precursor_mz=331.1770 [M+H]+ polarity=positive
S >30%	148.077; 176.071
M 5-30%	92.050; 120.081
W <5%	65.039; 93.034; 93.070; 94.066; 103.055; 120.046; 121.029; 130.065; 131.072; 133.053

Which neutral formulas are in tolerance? C10H22N10OS (-0.5 ppm), C17H22N4O3 (+1.6 ppm), C17H30O2S2 (+3.0 ppm), C14H26N4O3S (-8.6 ppm), C17H27FO3S (+9.8 ppm); 39 CHNOPSFCl formulas within 10 ppm. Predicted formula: C17H22N4O3. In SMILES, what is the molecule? CCC(=O)Nc1cccc(C(=O)NC(c2nc(C)no2)C(C)C)c1. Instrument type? Bruker timsTOF Pro 2. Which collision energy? 40 eV. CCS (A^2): 182.2.
